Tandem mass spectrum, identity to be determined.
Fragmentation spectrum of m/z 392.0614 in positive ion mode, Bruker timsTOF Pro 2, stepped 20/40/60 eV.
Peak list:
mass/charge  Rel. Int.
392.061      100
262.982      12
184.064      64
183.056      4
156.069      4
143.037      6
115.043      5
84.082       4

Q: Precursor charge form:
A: [M+H]+
Q: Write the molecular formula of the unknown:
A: C17H18BrN3O3
Q: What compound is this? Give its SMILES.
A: C1N(C(=O)c2cc(C)n(-c3ccc(Br)cc3)n2)CCC1(C)C(=O)O
Q: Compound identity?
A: 1-[1-(4-bromophenyl)-5-methyl-1H-pyrazole-3-carbonyl]-3-methylpyrrolidine-3-carboxylic acid
